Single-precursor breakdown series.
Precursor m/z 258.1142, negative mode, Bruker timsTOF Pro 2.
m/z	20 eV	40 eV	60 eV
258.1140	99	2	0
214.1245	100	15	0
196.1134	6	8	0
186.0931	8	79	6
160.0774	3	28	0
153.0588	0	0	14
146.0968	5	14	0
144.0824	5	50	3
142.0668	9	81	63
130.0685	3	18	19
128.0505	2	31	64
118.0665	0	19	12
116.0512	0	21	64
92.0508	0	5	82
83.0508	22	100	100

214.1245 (C14H16NO-) is most intense at low collision energy but is overtaken by 83.0508 (C5H7O-) at high collision energy.
{"adduct": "[M-H]-", "formula": "C15H17NO3", "smiles": "O=C(O)CC1CCN(C(=O)C2CC2)c2ccccc21"}
